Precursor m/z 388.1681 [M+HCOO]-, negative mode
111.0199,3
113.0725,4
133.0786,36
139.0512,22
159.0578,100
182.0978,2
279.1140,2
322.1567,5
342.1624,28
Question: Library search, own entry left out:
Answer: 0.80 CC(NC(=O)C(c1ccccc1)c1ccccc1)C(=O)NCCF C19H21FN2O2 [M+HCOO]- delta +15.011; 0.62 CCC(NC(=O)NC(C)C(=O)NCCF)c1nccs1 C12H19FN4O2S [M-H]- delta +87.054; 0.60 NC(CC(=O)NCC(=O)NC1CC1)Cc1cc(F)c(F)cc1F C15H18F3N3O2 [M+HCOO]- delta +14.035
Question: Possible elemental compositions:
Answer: C19H22FN3O2 (+0.9 ppm), C22H21N3O (+4.2 ppm), C11H23F2N5O5 (+9.2 ppm); 42 CHNOPSFCl formulas within 10 ppm
Question: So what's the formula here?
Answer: C19H22FN3O2
Question: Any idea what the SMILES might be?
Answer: c1cccc2cc(C3CC3NC(=O)NC(C)C(=O)NCCF)ccc12
Question: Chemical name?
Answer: N-(2-fluoroethyl)-2-({[(1R,2S)-2-(naphthalen-2-yl)cyclopropyl]carbamoyl}amino)propanamide
Question: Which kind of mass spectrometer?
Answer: Bruker timsTOF Pro 2
Question: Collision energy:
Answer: 20 eV
Question: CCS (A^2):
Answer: 201.3
